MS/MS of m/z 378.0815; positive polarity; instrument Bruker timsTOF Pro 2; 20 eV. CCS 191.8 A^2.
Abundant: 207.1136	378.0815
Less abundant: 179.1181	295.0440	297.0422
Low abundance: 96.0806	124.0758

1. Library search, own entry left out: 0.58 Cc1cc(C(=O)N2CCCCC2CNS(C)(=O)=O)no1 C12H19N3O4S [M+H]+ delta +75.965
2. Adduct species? [M+H]+
3. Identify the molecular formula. C17H20BrN3O2
4. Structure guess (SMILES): C#CCNC(=O)CN1CCC(C(=O)Nc2ccc(Br)cc2)CC1
